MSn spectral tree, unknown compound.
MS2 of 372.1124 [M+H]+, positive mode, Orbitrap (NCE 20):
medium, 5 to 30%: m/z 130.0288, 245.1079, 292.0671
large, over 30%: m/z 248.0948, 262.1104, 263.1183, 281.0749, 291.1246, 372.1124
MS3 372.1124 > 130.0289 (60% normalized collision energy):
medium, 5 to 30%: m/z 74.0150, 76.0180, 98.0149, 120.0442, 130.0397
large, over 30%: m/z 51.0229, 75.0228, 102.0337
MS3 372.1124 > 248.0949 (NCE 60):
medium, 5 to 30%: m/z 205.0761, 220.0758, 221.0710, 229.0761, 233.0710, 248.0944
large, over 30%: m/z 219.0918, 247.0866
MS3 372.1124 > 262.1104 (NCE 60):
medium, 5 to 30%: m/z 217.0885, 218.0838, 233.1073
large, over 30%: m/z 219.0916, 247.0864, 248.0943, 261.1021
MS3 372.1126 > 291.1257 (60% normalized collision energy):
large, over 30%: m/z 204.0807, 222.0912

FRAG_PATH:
C17H18N5O3S+ -(H3NO2S)-> C17H15N4O+
formula	C17H17N5O3S
smiles	Cc1cc(S(N)(=O)=O)cc(NC(=O)c2cccc(-n3ccnn3)c2)c1C
